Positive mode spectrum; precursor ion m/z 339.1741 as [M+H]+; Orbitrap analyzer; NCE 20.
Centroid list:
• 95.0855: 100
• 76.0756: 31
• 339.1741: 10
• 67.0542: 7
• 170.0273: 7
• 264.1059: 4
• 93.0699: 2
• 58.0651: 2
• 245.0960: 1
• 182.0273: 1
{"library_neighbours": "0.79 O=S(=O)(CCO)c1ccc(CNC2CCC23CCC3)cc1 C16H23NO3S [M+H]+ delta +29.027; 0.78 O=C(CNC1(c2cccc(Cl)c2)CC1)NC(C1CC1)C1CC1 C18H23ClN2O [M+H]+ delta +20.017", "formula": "C17H26N2O3S", "smiles": "CN(CCO)S(=O)(=O)c1ccccc1CNC1CCC12CCC2"}
